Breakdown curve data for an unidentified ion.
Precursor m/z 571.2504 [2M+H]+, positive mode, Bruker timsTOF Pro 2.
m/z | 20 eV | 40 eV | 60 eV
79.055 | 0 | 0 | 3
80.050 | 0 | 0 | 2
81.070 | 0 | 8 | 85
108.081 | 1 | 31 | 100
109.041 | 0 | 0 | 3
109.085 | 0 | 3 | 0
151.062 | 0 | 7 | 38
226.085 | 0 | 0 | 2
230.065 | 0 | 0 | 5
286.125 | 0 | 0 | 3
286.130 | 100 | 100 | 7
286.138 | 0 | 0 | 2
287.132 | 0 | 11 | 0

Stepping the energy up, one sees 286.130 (C14H16N5O2+) lose its lead to 108.081 (C7H10N+).
Which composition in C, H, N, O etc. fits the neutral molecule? C14H15N5O2
Elucidated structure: COc1cnc(-c2noc(C3(C#N)CCCCC3)n2)cn1
